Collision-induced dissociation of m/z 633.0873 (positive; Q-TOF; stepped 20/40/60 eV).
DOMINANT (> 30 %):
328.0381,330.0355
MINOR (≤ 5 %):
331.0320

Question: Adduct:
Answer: [2M+Na]+
Question: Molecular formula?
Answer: C12H16ClNO4S
